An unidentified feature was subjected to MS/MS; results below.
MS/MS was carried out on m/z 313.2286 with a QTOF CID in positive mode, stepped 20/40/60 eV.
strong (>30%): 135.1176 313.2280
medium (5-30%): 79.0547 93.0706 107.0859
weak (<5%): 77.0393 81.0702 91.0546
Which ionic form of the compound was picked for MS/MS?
[M+H]+
What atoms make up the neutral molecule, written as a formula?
C20H28N2O
What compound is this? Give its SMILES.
Cc1ccc(CNC(=O)CNC23CC4CC(CC(C4)C2)C3)cc1
